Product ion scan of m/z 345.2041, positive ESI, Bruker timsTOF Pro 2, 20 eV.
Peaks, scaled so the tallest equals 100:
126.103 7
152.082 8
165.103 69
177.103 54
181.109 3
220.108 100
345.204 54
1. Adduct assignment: [M+H]+
2. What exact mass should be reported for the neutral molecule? 344.1961
3. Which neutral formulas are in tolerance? C19H27F3O2 (+1.5 ppm), C17H24N6O2 (+2.2 ppm), C22H24N4 (-9.5 ppm); 38 CHNOPSFCl formulas within 10 ppm
4. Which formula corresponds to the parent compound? C17H24N6O2
5. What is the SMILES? Cn1cc(CCNC(=O)NCc2cccnc2N2CCOCC2)cn1
6. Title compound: 3-[2-(1-methyl-1H-pyrazol-4-yl)ethyl]-1-{[2-(morpholin-4-yl)pyridin-3-yl]methyl}urea
